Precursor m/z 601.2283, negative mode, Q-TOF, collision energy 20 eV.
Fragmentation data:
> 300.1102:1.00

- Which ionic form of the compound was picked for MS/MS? [2M-H]-
- Best-fit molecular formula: C14H15N5O3
- Annotate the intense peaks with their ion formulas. 300.1102 C14H14N5O3-
- Top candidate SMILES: O=C(O)C1CCCN(C(=O)c2ccc(-n3cnnn3)cc2)C1
